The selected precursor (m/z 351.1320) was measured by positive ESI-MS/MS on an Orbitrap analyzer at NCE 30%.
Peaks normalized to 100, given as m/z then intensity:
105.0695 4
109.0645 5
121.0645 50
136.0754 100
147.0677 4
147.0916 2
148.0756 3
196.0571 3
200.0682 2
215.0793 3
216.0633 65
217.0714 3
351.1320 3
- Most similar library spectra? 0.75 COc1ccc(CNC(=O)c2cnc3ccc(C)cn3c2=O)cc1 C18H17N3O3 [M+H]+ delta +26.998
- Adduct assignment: [M+H]+
- Which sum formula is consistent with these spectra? C18H17F3N2O2
- Class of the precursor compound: Benzenoids > Benzene and substituted derivatives > Anilides
- Putative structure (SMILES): COc1cccc(C=NN(C(=O)C(F)(F)F)c2ccc(C)cc2C)c1
